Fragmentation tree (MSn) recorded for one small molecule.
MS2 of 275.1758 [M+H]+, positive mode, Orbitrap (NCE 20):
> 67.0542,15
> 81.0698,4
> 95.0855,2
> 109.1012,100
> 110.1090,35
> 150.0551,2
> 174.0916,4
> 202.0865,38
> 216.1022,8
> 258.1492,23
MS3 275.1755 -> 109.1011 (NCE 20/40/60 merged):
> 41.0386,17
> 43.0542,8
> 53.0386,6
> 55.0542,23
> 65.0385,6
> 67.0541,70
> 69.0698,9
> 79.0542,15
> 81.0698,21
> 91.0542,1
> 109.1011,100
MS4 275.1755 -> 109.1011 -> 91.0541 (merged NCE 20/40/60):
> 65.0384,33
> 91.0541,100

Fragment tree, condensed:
C16H23N2O2+ -(C8H10N2O2)-> C8H13+ -(CH6)-> C7H7+
1. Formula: C16H22N2O2
2. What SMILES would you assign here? COc1cc(OC2C(C)(C)C(N)C2(C)C)ccc1C#N
